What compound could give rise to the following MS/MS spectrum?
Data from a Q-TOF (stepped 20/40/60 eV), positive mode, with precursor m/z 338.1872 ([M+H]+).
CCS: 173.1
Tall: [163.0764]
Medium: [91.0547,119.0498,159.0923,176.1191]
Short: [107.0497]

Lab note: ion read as [M+H]+, so M = 338.1872 - 1.0073 = 337.1799 Da.
The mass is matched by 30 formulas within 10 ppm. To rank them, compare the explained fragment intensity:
C13H23N9S +0.6 ppm, 100%
C17H24FN3O3 -0.7 ppm, 100%
C20H23N3O2 +2.7 ppm, 100%
C15H24ClN7 +5.2 ppm, 100%
Both C20H23N3O2 and C13H23N9S annotate the same product ions, yet the formula is C20H23N3O2 (+2.7 ppm, RDBE 11).
Fragment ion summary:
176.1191 C10H14N3+, loss of C10H10O2
163.0764 C10H11O2+, loss of C10H13N3
159.0923 C10H11N2+, loss of C10H13NO2
119.0498 C8H7O+, loss of C12H17N3O
107.0497 C7H7O+, loss of C13H17N3O
91.0547 C7H7+, loss of C13H17N3O2; benzyl/tropylium
Cleavage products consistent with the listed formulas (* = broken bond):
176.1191 *NCc1nc2ccccc2n1CC
163.0764 *C(C)c1ccc2c(c1)OCCO2
159.0923 *Cc1nc2ccccc2n1CC
ID: C(C)(NCc1nc2ccccc2n1CC)c1ccc2c(c1)OCCO2  FORMULA: C20H23N3O2
